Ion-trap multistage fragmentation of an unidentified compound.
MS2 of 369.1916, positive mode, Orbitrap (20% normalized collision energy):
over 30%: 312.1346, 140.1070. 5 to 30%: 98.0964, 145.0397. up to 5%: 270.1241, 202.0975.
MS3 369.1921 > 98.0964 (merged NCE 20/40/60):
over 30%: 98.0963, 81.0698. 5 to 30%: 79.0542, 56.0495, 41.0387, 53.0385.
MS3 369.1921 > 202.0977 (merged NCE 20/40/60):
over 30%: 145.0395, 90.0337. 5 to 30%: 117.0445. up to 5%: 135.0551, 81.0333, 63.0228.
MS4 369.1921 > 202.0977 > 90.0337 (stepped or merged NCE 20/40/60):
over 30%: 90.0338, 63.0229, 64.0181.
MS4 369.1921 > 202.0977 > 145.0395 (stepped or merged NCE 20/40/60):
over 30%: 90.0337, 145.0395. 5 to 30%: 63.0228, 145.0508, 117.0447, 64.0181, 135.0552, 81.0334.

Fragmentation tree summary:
C20H25N4O3+ -(C14H13N3O3)-> C6H12N+
C20H25N4O3+ -(C9H13NO2)-> C11H12N3O+ -(C5H8N2O)-> C6H4N+
C20H25N4O3+ -(C9H13NO2)-> C11H12N3O+ -(C3H7N)-> C8H5N2O+
adduct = [M+H]+
formula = C20H24N4O3
smiles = CC(=O)NC(c1nc(-c2ccc(C(=O)NC3CC3)cc2)no1)C1CCCC1
